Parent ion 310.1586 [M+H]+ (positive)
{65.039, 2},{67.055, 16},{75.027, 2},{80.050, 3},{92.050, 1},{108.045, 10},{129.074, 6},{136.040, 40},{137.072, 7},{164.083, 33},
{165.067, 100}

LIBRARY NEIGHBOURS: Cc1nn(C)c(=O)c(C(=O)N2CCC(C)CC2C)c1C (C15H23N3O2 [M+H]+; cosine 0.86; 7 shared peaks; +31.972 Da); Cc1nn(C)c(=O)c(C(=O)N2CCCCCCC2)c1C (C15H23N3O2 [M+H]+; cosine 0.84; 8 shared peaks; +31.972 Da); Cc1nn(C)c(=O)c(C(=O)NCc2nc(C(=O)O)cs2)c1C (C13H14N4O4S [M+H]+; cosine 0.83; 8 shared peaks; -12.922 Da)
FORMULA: C15H23N3O2S
PRECURSOR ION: C15H24N3O2S+
FRAGMENTS: 165.067 C8H9N2O2+; 164.083 C8H10N3O+; 136.040 C7H6NO2+
SMILES: CCSC1CCC(NC(=O)c2c(C)c(C)nn(C)c2=O)C1
INSTRUMENT: Bruker timsTOF Pro 2
COLLISION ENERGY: 40 eV
CCS: 170.9
